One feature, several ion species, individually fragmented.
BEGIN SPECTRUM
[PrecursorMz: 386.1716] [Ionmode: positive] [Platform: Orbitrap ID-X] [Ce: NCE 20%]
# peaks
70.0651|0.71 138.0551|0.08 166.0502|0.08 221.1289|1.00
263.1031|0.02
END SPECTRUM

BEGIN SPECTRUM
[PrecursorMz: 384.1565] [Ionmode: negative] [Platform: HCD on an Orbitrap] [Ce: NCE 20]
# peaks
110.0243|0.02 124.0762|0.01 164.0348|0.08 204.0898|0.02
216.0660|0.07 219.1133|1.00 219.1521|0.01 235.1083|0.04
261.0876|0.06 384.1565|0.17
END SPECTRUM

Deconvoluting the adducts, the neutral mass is 385.1643 from 386.1716 as [M+H]+, 385.1638 from 384.1565 as [M-H]-.
Anyone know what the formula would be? C20H23N3O5
Can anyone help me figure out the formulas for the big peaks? from the [M-H]- precursor, 261.0876 C13H13N2O4-, 235.1083 C12H15N2O3-, 219.1133 C12H15N2O2-, 216.0660 C12H10NO3-, 164.0348 C8H6NO3-
SMILES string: COc1ccc(NC(=O)C2CCCN2C(=O)C(C)NC(=O)c2ccco2)cc1
